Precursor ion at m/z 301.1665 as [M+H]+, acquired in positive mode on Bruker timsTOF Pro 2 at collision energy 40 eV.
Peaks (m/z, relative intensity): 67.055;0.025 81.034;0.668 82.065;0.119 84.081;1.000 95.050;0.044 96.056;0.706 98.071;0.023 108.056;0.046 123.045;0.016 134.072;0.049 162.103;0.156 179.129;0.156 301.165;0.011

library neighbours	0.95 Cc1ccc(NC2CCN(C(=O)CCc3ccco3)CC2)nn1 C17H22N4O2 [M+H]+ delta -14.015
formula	C16H20N4O2
diagnostic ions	84.081 = tetrahydropyridinium (piperidine type)
smiles	O=C(CCc1ccco1)N1CCC(Nc2cccnn2)CC1
